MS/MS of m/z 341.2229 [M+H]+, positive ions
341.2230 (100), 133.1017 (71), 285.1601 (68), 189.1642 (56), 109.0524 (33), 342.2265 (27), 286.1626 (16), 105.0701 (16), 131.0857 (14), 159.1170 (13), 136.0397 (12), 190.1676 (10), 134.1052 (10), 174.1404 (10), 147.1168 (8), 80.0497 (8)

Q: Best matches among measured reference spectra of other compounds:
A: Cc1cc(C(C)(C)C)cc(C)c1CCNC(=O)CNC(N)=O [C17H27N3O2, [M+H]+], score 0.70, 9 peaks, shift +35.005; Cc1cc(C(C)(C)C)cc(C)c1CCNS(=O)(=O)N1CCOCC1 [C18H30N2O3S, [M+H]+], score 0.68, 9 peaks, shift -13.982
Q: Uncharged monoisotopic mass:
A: 340.2151
Q: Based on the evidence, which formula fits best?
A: C21H28N2O2
Q: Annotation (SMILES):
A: Cc1cc(C(C)(C)C)cc(C)c1CCNC(=O)c1ccn(C)c(=O)c1
Q: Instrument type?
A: Bruker timsTOF Pro 2
Q: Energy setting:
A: stepped 20/40/60 eV
Q: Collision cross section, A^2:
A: 184.9
